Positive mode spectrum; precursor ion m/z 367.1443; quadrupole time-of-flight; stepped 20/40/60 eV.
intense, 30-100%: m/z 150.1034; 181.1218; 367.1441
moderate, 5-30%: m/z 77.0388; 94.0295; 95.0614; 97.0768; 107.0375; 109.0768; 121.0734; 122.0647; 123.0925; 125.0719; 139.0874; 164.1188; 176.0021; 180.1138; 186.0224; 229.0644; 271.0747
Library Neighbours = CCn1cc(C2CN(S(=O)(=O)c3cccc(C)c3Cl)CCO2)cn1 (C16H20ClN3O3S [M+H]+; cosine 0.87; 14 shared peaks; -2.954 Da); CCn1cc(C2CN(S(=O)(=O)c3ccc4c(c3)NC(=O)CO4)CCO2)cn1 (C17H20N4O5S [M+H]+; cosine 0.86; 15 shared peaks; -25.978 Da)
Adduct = [M+H]+
Formula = C16H22N4O4S
Fragments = 150.1034 C8H12N3+, 123.0925 C7H11N2+, 97.0768 C5H9N2+
Rdbe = 8
Groups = sulfonamide; pyridine; morpholine; pyrazole
Name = 4-[(6-ethoxypyridin-3-yl)sulfonyl]-2-(1-ethyl-1H-pyrazol-4-yl)morpholine
Smiles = CCOc1ccc(S(=O)(=O)N2CCOC(c3cnn(CC)c3)C2)cn1
